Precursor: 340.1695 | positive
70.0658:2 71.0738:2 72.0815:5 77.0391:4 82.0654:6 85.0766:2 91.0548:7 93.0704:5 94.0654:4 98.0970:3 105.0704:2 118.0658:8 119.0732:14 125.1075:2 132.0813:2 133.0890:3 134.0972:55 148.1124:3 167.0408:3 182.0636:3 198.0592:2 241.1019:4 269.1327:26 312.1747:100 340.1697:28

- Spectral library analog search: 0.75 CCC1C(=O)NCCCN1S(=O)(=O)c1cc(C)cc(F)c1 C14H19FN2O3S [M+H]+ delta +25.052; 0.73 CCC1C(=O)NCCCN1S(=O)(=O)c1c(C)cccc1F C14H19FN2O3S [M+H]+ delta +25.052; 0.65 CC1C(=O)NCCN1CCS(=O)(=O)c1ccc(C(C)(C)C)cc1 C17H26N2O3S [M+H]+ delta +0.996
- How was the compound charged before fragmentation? [M+H]+
- Neutral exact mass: 339.1617
- From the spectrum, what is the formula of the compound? C16H25N3O3S
- Which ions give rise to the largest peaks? 312.1747 C15H26N3O2S+, 269.1327 C13H21N2O2S+, 134.0972 C9H12N+, 119.0732 C8H9N+, 118.0658 C8H8N+, 91.0548 C7H7+, 82.0654 C5H8N+, 72.0815 C4H10N+
- Report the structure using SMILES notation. CCC1C(=O)NCCCN1S(=O)(=O)c1ccc(C)c(N(C)C)c1
- Instrument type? Bruker timsTOF Pro 2
- Energy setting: 20/40/60 eV combined
- Collision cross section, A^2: 177.8
